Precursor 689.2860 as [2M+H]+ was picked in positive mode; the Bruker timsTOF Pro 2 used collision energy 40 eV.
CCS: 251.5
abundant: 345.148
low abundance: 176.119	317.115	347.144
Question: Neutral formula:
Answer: C18H21ClN4O
Question: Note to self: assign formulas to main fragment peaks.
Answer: 345.148 C18H22ClN4O+
Question: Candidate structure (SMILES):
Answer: c1(Cl)cc(C)ccc1C(=O)NC1(c2nnc3n2CCCC3)CCC1
